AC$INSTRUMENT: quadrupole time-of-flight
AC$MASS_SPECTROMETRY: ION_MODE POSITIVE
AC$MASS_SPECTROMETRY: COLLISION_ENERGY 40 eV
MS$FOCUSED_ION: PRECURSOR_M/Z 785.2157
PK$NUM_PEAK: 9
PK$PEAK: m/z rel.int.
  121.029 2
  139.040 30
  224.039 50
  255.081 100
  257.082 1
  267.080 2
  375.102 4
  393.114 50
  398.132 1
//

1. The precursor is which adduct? [2M+H]+
2. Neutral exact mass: 392.1042
3. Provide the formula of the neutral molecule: C18H20N2O6S
4. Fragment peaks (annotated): 224.039 C10H10NO3S+, 139.040 C7H7O3+
5. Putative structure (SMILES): Cc1oc(CN(C)C(=O)c2ccc(N3CCCS3(=O)=O)cc2)cc1C(=O)O
